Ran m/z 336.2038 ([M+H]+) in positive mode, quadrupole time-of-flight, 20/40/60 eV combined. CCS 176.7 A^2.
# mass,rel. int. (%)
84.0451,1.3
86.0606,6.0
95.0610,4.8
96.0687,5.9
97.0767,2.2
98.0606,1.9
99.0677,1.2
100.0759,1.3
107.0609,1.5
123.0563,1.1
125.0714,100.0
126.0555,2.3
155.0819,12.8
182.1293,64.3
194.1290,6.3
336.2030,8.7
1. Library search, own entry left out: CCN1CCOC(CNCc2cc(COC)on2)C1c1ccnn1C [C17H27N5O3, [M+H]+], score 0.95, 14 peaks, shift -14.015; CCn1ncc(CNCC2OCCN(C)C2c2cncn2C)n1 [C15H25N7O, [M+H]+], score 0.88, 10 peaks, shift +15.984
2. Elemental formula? C16H25N5O3
3. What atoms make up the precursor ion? C16H26N5O3+
4. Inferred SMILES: COCc1cc(CNCC2OCCN(C)C2c2ccnn2C)no1
